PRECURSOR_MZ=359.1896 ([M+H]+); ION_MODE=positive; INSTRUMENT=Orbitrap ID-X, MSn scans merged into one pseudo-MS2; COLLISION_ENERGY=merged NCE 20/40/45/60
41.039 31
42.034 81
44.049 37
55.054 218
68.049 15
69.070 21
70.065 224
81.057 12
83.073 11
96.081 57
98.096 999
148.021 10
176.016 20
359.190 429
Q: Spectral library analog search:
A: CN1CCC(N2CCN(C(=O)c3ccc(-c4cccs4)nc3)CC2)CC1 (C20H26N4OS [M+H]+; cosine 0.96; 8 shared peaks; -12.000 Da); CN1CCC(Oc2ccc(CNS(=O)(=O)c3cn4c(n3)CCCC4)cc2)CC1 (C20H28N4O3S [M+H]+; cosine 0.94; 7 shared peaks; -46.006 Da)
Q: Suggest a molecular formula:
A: C19H26N4OS
Q: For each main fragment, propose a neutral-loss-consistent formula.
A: 98.096 C6H12N+, 96.081 C6H10N+, 70.065 C4H8N+, 55.054 C4H7+, 42.034 C2H4N+
Q: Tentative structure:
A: N1(C)CCC(N2CCC(NC(=O)c3ccc4nc(C)sc4c3)C2)CC1
